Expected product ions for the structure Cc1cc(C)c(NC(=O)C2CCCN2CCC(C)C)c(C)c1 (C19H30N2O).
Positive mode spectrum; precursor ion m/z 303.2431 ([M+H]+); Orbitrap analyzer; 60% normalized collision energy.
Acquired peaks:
m/z 41.0384: 3 C3H5+, 43.0541: 4 C3H7+, 70.0648: 26 C4H8N+, 71.0852: 2 C5H11+, 84.0804: 100 C5H10N+, 140.1430: 54 C9H18N+.
